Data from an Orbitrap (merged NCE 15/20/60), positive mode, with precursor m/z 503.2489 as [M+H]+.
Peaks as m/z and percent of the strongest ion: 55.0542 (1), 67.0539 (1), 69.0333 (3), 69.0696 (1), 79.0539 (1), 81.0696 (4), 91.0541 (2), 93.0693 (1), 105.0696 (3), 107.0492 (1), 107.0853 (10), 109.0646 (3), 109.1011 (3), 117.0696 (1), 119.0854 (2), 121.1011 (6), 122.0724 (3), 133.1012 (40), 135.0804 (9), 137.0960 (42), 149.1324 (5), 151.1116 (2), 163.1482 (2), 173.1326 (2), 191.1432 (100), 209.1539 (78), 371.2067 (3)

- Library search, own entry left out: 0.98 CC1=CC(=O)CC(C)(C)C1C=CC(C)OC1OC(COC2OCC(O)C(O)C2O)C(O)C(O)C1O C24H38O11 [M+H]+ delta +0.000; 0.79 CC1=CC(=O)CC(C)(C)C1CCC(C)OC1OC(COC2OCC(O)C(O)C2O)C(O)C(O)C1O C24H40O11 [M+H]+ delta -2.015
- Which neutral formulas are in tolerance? C24H38O11 (+0.4 ppm), C25H42O6S2 (-1.3 ppm), C15H36Cl2F4N10 (-4.3 ppm); 118 CHNOPSFCl formulas within 5 ppm
- State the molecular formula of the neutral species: C24H38O11
- Class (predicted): Fatty Acyls / Fatty acyl glycosides
- What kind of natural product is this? Terpenoids > Apocarotenoids
- Which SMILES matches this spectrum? CC1=CC(=O)CC(C)(C)C1C=CC(C)OC1OC(CO)C(O)C(O)C1OC1OCC(O)(CO)C1O
- Which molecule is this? Salvionoside B
